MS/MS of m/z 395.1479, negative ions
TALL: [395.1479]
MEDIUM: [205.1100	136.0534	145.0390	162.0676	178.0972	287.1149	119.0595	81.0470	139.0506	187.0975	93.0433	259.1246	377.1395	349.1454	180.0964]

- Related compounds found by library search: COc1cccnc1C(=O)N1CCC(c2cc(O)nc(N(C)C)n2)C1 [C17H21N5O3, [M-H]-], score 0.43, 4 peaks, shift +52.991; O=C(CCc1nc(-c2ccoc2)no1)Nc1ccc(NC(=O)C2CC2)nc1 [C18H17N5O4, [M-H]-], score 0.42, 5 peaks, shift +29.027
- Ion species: [M-H]-
- Monoisotopic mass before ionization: 396.1546
- Candidate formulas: C18H28Cl2F2N2O (+1.3 ppm), C19H20N6O4 (+1.4 ppm), C13H27F3N2O6S (+2.5 ppm), C21H27Cl2FN2 (+4.1 ppm), C13H29N6O2PS2 (+5.2 ppm); 130 CHNOPSFCl formulas within 10 ppm
- Anyone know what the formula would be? C19H20N6O4
- Fragment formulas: 377.1395 C19H17N6O3-; 349.1454 C18H17N6O2-; 205.1100 C10H13N4O-; 162.0676 C8H8N3O-; 136.0534 C6H6N3O-; 81.0470 C4H5N2-
- Functional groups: amide, pyridine, piperazine, furan
- Output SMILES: c1ccnc(N2CCN(C(=O)CCc3nc(-c4ccoc4)no3)CC2)c1C(N)=O
- MS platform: Bruker timsTOF Pro 2
- Energy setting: 20/40/60 eV combined
- CCS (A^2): 196.8
